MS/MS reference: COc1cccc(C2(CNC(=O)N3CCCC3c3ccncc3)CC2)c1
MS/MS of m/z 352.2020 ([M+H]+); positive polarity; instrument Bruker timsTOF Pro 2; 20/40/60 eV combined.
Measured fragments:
70.0661 : 94 = C4H8N+, 80.0504 : 177 = C5H6N+, 117.0581 : 35 = C8H7N+, 120.0813 : 20 = C8H10N+, 121.0731 : 47, 130.0660 : 155 = C9H8N+, 132.0806 : 160 = C9H10N+, 145.0752 : 20 = C9H9N2+, 146.0756 : 22, 147.0923 : 311 = C9H11N2+, 149.1080 : 45 = C9H13N2+, 161.0968 : 43 = C11H13O+, 175.0874 : 130 = C10H11N2O+, 192.1140 : 91 = C10H14N3O+, 352.2031 : 999 = C21H26N3O2+
CCS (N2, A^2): 182.4
